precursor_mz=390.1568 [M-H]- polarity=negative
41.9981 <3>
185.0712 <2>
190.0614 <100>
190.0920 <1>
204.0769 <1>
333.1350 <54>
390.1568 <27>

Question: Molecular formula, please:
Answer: C21H21N5O3
Question: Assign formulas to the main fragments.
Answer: 190.0614 C9H8N3O2-
Question: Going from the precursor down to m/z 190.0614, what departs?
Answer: C12H12N2O
Question: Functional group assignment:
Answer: amide, benzene ring, pyridine, indole, pyrimidine
Question: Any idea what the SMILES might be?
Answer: Cc1cc(C(=O)NCCc2c[nH]c3ccccc23)c2c(=O)n(C)c(=O)n(C)c2n1
Question: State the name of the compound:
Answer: N-[2-(1H-INDOL-3-YL)ETHYL]-1,3,7-TRIMETHYL-2,4-DIOXO-1H,2H,3H,4H-PYRIDO[2,3-D]PYRIMIDINE-5-CARBOXAMIDE
Question: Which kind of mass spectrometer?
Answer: Orbitrap ID-X
Question: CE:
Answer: NCE 20
